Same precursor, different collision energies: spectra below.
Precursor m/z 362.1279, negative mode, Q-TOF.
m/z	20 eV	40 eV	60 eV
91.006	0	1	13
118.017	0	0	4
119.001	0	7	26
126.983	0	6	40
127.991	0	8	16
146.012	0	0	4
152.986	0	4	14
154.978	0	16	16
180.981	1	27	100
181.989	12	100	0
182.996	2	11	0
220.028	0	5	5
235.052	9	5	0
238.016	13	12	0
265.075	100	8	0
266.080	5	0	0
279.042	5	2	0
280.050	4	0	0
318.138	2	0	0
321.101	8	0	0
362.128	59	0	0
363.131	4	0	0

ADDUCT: [M-H]-
FRAGMENTS: 181.989 C7H3ClN2O2-; 180.981 C7H2ClN2O2-; 154.978 C6H2ClNO2-; 152.986 C6H2ClN2O-; 127.991 C5H3ClNO-; 126.983 C5H2ClNO-
FORMULA: C18H22ClN3O3
SMILES: CCc1onc(C)c1NC(=O)c1cnc(OC2CCCCC2)c(Cl)c1
